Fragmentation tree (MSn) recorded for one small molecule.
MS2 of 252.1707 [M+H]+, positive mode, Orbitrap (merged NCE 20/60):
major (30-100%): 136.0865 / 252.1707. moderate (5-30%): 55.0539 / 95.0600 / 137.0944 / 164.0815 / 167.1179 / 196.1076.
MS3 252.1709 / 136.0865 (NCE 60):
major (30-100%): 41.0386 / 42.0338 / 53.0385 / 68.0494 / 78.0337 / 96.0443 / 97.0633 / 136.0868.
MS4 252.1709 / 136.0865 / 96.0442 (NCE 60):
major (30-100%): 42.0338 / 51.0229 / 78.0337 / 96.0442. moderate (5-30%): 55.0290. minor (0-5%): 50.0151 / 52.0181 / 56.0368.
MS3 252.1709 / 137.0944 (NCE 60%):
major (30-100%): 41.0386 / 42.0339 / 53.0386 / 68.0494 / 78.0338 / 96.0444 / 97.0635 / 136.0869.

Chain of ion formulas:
C13H22N3O2+, minus C6H12O2 gives C7H10N3+
C13H22N3O2+, minus C6H11O2 gives C7H11N3+
What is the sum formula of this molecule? C13H21N3O2
Top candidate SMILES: COC(=O)C1CCc2nnc(CC(C)(C)C)n2C1
